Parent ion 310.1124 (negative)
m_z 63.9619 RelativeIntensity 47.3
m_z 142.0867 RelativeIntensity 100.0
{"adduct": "[M-H]-", "candidate_formulas": "C13H15F2N5O2 (+0.9 ppm), C15H21NO4S (+1.8 ppm), C8H18F5N5S (-2.0 ppm), C16H14FN5O (+4.6 ppm); 18 CHNOPSFCl formulas within 5 ppm", "formula": "C15H21NO4S", "smiles": "CCC1(C(=O)O)CCCN1S(=O)(=O)Cc1cccc(C)c1", "instrument": "Orbitrap ID-X", "collision_energy": "NCE 60%"}
